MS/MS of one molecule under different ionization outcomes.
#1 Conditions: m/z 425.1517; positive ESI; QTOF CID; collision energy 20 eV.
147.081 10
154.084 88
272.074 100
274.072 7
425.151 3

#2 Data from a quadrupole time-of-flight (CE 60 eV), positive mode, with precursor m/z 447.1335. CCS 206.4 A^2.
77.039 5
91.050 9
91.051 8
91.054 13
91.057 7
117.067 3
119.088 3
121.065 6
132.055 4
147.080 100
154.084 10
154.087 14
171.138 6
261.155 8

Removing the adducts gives 424.1444 from 425.1517 as [M+H]+, 424.1443 from 447.1335 as [M+Na]+.
1. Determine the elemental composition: C21H23F3N2O2S
2. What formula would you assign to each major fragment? from the [M+H]+ precursor, 272.074 C15H14NO2S+; 154.084 C6H11F3N+; 147.081 C10H11O+
3. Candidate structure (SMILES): CC(C)c1ccc(C(=O)Nc2sccc2C(=O)N2CCCC(C(F)(F)F)C2)cc1
